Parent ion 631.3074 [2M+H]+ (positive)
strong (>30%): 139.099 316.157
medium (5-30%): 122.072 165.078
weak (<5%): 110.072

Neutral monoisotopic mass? 315.1495. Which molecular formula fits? C16H18FN5O. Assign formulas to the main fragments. 316.157 C16H19FN5O+. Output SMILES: O=C(NCc1nnc2n1CCC2)NC1(c2ccccc2F)CC1. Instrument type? Bruker timsTOF Pro 2. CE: stepped 20/40/60 eV. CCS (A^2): 238.8.
